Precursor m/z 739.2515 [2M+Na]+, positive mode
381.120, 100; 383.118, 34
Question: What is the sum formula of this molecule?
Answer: C17H19ClN6O
Question: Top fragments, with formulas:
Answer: 381.120 C17H19ClN6NaO+
Question: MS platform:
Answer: Bruker timsTOF Pro 2
Question: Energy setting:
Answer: 60 eV
Question: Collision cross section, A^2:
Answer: 273.5
